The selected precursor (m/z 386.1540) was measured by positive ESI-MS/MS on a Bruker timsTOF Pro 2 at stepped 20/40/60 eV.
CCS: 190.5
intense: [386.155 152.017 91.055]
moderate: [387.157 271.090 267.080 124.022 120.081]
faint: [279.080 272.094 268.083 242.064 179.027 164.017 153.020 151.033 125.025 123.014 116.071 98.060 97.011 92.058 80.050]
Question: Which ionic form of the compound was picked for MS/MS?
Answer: [M+H]+
Question: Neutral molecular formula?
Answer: C20H23N3O3S
Question: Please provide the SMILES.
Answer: O=C(O)C1CCN(C(=O)C2CN(Cc3ccccc3)CC2c2nccs2)C1
